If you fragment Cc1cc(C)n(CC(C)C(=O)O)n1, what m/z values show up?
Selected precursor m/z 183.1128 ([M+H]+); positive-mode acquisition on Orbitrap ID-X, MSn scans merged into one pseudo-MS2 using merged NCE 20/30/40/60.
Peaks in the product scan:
peak_mz: 41.039 | y: 17
peak_mz: 42.034 | y: 6
peak_mz: 45.033 | y: 5
peak_mz: 59.049 | y: 4
peak_mz: 68.049 | y: 10
peak_mz: 69.033 | y: 100
peak_mz: 79.054 | y: 4
peak_mz: 97.076 | y: 23
peak_mz: 109.076 | y: 25
peak_mz: 137.107 | y: 6
peak_mz: 165.102 | y: 84
peak_mz: 183.113 | y: 52
